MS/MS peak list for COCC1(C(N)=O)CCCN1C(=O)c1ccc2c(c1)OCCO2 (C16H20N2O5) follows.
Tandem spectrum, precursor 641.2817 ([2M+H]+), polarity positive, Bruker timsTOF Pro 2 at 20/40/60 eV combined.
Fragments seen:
mass/charge = 163.0398 276.1257 277.1202
norm. int. = 1.00 0.55 0.36
CCS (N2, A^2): 248.1
